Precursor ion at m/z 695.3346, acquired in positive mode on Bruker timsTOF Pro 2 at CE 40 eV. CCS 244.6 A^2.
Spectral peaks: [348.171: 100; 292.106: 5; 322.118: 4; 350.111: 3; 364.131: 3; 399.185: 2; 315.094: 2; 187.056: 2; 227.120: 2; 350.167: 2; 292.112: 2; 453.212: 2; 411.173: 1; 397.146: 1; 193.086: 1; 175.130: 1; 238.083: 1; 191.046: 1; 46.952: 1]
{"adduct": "[2M+H]+", "formula": "C21H21N3O2", "precursor_ion": "C42H43N6O4+", "fragments": "348.171 C21H22N3O2+", "smiles": "CC(C)(C)c1ccc2c(c1)CCN2C(=O)c1n[nH]c(=O)c2ccccc12"}
